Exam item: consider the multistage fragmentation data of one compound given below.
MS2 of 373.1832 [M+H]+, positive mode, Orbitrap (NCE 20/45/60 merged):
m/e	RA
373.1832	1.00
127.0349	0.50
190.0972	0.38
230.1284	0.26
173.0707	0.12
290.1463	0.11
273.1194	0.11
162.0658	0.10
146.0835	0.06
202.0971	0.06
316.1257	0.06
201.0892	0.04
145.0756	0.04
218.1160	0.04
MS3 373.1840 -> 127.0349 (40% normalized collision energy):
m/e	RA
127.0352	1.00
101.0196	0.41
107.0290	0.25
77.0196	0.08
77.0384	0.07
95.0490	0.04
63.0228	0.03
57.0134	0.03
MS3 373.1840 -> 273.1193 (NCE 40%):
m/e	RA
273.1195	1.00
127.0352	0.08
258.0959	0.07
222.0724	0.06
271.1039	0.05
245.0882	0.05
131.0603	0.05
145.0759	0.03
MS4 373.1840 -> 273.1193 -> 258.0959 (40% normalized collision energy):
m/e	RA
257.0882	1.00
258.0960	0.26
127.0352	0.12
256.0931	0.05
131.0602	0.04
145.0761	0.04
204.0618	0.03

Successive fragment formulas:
C20H23F2N4O+ -(C13H18N4O)-> C7H5F2+
C20H23F2N4O+ -(C4H8N2O)-> C16H15F2N2+ -(CH3)-> C15H12F2N2+
{"formula": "C20H22F2N4O", "smiles": "c1cc(F)c(F)cc1CNC1CCN(c2ccc(C(=O)NC3CC3)cn2)C1", "name": "N-CYCLOPROPYL-6-(3-{[(3,4-DIFLUOROPHENYL)METHYL]AMINO}PYRROLIDIN-1-YL)PYRIDINE-3-CARBOXAMIDE"}
